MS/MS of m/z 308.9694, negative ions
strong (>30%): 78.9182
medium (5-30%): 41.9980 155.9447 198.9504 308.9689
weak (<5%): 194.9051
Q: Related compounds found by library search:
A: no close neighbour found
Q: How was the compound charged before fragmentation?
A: [M-H]-
Q: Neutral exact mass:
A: 309.9775
Q: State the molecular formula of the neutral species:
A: C12H11BrN2OS
Q: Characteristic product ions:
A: 78.9182 = bromide, 41.9980 = cyanate
Q: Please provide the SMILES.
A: c1(C(=O)NCCc2cccs2)cncc(Br)c1
Q: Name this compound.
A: 5-bromo-N-[2-(2-thienyl)ethyl]nicotinamide
Q: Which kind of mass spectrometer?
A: Orbitrap ID-X
Q: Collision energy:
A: 30% (normalized)
